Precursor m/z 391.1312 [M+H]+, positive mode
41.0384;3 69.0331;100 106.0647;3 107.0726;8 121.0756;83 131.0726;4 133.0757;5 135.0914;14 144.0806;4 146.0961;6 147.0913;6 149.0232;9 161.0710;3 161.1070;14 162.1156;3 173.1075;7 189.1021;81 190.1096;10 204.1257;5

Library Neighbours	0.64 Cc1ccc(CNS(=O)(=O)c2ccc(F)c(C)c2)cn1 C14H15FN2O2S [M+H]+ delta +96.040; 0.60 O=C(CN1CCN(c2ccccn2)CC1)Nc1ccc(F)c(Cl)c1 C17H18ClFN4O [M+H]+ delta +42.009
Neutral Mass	390.1249
Candidate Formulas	C22H18F4O2 (-0.9 ppm), C19H22N2O5S (-2.6 ppm), C15H23F5N2S2 (+4.2 ppm), C27H18O3 (-4.3 ppm); 78 CHNOPSFCl formulas within 5 ppm
Formula	C19H22N2O5S
Precursor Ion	C19H23N2O5S+
Fragments	189.1021 C11H13N2O+; 121.0756 C7H9N2+; 69.0331 C4H5O+
Smiles	COc1ccc(S(=O)(=O)Nc2ccc(N3CCCC3=O)c(C)c2)cc1OC
Instrument	Orbitrap ID-X
Collision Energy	NCE 60%
